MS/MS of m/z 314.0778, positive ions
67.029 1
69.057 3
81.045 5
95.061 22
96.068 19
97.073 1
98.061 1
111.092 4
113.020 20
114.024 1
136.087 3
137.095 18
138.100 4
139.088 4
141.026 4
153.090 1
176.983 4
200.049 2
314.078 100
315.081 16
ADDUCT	[M+H]+
CANDIDATE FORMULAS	C8H16F4NO5P (+1.0 ppm), C15H11N3O5 (+2.1 ppm), C13H13F2N3O2S (+2.8 ppm), C10H11F4N3O4 (+6.2 ppm), C10H20ClN3O2S2 (+6.3 ppm); 58 CHNOPSFCl formulas within 10 ppm
FORMULA	C13H13F2N3O2S
PRECURSOR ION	C13H14F2N3O2S+
FRAGMENTS	176.983 C6H3F2O2S+; 136.087 C7H10N3+; 113.020 C6H3F2+; 95.061 C5H7N2+
GROUPS	sulfonamide; benzene ring; pyrimidine; aryl fluoride
SMILES	CCc1cc(NS(=O)(=O)c2ccc(F)c(F)c2)nc(C)n1
INSTRUMENT	Bruker timsTOF Pro 2
COLLISION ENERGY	stepped 20/40/60 eV
CCS	170.8
